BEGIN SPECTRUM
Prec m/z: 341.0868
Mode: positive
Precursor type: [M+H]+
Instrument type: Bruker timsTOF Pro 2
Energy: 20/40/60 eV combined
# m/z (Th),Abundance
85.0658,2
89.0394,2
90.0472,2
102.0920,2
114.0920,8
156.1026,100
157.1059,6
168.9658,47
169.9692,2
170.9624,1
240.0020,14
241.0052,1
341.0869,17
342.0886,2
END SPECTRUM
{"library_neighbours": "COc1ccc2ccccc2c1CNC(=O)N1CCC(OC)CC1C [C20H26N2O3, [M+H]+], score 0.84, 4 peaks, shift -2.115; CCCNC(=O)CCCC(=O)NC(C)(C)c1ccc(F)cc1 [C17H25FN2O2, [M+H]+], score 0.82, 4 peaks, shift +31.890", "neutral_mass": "340.0786", "formula": "C15H21BrN2O2", "groups": "amide, benzene ring, aryl bromide", "name": "N-(2-{[(4-bromophenyl)methyl]carbamoyl}ethyl)-2,2-dimethylpropanamide", "smiles": "CC(C)(C)C(=O)NCCC(=O)NCc1ccc(Br)cc1"}
